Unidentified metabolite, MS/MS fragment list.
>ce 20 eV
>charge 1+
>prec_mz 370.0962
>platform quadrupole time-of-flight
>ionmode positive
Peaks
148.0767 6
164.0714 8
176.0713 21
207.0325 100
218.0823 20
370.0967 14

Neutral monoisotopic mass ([M+H]+): 370.0962 - 1.0073 = 369.0889 Da
Only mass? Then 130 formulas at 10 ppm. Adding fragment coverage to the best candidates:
C14H13F2N5O5 +1.2 ppm, 100%
C17H15N5O3S -1.7 ppm, 100%
C19H16ClN3O3 +2.5 ppm, 100%
Peak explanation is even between C19H16ClN3O3 and C14H13F2N5O5. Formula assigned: C19H16ClN3O3 (+2.5 ppm, RDBE 13).
The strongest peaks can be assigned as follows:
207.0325 C10H8ClN2O+, loss of C9H9NO2
176.0713 C10H10NO2+, loss of C9H7ClN2O
164.0714 C9H10NO2+, loss of C10H7ClN2O
148.0767 C9H10NO+, loss of C10H7ClN2O2
Hit: 4-{2-[3-(2-chlorophenyl)-1,2,4-oxadiazol-5-yl]ethyl}-2-methyl-3,4-dihydro-2H-1,4-benzoxazin-3-one, C19H16ClN3O3, CC1Oc2ccccc2N(CCc2nc(-c3ccccc3Cl)no2)C1=O
Stereochemistry: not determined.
